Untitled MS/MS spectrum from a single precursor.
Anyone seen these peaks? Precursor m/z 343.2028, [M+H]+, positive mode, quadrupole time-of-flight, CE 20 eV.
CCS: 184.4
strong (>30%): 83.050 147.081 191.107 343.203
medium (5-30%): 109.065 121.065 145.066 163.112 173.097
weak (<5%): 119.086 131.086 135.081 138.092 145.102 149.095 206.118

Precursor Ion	C20H27N2O3+
Fragments	191.107 C12H15O2+; 147.081 C10H11O+; 83.050 C5H7O+
Formula	C20H26N2O3
Groups	secondary amine, benzene ring
Smiles	c1ccc(OCC2CCCO2)c(CNCc2noc3c2CCCC3)c1
